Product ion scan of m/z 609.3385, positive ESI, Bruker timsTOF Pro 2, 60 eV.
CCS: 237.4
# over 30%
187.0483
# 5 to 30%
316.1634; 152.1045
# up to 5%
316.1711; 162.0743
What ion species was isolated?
[2M+Na]+
What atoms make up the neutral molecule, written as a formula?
C15H23N3O3
Structure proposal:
CCC(NC(=O)Nc1c(C)ccn(C)c1=O)C1CCCO1
What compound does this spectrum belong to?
1-(1,4-dimethyl-2-oxo-1,2-dihydropyridin-3-yl)-3-[1-(oxolan-2-yl)propyl]urea
